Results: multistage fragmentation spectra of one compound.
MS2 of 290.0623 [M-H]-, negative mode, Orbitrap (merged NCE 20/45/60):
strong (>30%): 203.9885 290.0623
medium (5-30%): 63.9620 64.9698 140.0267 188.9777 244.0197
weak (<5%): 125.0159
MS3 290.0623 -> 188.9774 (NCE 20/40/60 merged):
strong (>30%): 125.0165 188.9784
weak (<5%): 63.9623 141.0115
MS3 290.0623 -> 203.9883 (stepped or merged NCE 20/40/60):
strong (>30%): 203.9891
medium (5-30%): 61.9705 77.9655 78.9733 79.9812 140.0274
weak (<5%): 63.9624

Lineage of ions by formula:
C12H17ClNO3S- -(C5H11NO)-> C7H6ClO2S-
C12H17ClNO3S- -(C5H10O)-> C7H7ClNO2S-
What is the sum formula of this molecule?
C12H18ClNO3S
Connectivity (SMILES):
CCC(CCO)NS(=O)(=O)c1cccc(Cl)c1C
